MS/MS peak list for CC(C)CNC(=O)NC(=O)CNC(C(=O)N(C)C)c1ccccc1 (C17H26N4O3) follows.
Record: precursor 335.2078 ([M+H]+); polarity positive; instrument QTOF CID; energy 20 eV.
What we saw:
above 30% of base peak: 134.0974 [C9H12N+]; 189.0666 [C10H9N2O2+]; 262.1192 [C13H16N3O3+]. 5-30%: 162.0921 [C10H12NO+]; 191.1185 [C11H15N2O+]; 217.0612 [C11H9N2O3+].
CCS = 186.1
